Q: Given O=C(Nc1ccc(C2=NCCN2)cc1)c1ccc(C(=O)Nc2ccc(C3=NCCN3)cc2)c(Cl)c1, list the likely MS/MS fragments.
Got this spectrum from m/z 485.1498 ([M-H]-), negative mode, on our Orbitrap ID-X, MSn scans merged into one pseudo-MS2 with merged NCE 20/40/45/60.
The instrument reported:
41.9983 7 CNO-
67.0300 2 C3H3N2-
115.0301 3 C7H3N2-
117.0457 4 C7H5N2-
143.0251 3 C8H3N2O-
156.0567 4 C9H6N3-
184.0514 63
186.0671 100 C10H8N3O-
262.0986 4 C16H12N3O-
298.0742 18
485.1479 71 C26H22ClN6O2-
